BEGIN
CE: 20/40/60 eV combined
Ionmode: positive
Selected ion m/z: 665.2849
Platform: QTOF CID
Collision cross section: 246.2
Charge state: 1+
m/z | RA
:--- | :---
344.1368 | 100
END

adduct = [2M+Na]+
neutral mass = 321.1477
formula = C19H19N3O2
fragments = 344.1368 C19H19N3NaO2+
